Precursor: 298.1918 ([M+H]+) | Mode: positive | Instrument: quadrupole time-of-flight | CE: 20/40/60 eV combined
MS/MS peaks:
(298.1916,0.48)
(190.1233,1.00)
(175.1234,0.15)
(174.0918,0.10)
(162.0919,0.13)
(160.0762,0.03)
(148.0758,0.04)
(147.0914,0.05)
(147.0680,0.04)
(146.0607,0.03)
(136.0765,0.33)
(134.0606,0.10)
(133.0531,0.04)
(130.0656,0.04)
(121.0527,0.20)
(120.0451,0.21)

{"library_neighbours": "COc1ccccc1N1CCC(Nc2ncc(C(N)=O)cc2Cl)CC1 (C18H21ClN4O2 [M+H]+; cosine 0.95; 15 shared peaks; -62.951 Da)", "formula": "C18H23N3O", "groups": "methoxy; aniline nitrogen; benzene ring; pyridine; piperidine", "smiles": "COc1ccccc1N1CCC(Nc2cc(C)ccn2)CC1"}
